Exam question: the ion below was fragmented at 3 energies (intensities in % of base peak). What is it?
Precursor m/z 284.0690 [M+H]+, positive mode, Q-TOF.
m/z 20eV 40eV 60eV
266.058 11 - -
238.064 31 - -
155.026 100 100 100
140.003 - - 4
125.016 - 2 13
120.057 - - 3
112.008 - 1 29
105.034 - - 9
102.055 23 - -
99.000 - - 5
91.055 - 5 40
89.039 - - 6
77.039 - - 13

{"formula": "C13H14ClNO4", "smiles": "COc1ccc(CC(=O)NC2(C(=O)O)CC2)c(Cl)c1", "name": "1-[2-(2-chloro-4-methoxyphenyl)acetamido]cyclopropane-1-carboxylic acid"}
